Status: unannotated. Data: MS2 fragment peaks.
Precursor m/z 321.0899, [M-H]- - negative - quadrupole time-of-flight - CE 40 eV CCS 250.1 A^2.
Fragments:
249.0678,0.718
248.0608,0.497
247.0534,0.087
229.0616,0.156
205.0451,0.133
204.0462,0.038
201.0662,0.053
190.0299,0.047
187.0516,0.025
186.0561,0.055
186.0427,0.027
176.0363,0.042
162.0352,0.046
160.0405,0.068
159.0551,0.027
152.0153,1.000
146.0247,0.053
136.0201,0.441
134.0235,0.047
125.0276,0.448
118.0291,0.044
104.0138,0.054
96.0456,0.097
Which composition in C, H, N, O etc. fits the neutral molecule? C15H15FN2O5
Which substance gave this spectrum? 2-[4-(2,4-dimethyl-1,3-oxazole-5-amido)-2-fluorophenoxy]propanoic acid
Tentative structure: Cc1nc(C)c(C(=O)Nc2ccc(OC(C)C(=O)O)c(F)c2)o1
